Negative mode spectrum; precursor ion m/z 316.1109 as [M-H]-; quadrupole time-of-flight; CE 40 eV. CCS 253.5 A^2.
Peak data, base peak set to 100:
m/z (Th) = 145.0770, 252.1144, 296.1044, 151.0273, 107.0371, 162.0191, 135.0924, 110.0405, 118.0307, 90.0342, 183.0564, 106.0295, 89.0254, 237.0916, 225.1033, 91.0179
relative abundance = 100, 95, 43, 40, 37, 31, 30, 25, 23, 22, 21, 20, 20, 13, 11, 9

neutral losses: FH (hydrogen fluoride) to 296.1044
formula: C16H16FN3O3
name: 4-fluoro-3-[2-methyl-4-(propan-2-yl)pyrimidine-5-amido]benzoic acid
smiles: Cc1ncc(C(=O)Nc2cc(C(=O)O)ccc2F)c(C(C)C)n1
